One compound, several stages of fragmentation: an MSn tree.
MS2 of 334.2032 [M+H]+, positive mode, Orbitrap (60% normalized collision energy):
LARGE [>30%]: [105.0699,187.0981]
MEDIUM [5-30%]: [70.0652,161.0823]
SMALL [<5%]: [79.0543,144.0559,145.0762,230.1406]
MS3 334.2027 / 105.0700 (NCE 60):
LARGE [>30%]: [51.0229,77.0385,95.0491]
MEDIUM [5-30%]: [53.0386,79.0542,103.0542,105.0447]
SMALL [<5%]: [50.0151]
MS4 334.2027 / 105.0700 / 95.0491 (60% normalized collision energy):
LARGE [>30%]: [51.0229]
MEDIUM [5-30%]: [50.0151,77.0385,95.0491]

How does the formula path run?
C20H24N5+, minus C12H15N5 gives C8H9+
Formula	C20H23N5
Smiles	CC(Nc1nc(N2CCNCC2)nc2ccccc12)c1ccccc1
